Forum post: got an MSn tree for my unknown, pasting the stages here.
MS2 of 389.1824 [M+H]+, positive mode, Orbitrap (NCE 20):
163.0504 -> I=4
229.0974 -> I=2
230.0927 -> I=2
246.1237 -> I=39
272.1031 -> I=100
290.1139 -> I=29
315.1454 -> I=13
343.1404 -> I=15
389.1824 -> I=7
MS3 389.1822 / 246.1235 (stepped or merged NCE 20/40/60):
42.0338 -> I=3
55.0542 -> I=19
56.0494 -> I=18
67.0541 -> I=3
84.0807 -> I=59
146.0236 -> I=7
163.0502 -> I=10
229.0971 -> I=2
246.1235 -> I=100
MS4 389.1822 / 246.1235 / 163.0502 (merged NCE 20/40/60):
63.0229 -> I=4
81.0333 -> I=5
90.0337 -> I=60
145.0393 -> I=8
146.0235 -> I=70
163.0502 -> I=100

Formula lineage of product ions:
C19H25N4O5+, minus C6H9NO3 gives C13H16N3O2+, minus C5H9N gives C8H7N2O2+
{"formula": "C19H24N4O5", "smiles": "C(C)(NC(=O)N1CCC(n2c(=O)[nH]c3ccccc3c2=O)CC1)C(=O)OCC"}
